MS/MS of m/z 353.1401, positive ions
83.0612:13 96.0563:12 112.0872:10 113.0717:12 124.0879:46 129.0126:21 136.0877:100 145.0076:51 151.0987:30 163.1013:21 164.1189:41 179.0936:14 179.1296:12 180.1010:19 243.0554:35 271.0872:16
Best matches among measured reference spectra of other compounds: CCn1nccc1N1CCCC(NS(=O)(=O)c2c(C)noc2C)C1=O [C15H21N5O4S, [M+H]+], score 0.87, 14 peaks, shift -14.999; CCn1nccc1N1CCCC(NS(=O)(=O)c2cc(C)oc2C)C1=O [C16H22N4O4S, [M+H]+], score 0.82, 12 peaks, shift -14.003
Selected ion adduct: [M+H]+
What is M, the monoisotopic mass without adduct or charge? 352.1318
Neutral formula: C14H20N6O3S
Assigned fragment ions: 145.0076 C4H5N2O2S+, 136.0877 C7H10N3+, 124.0879 C6H10N3+
Ring/double-bond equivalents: 8
Proposed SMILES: CCn1nccc1N1CCCC(NS(=O)(=O)c2ccnn2C)C1=O
What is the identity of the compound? N-[1-(1-ethyl-1H-pyrazol-5-yl)-2-oxopiperidin-3-yl]-1-methyl-1H-pyrazole-5-sulfonamide
Instrument: Bruker timsTOF Pro 2
CE: 40 eV
CCS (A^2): 177.7
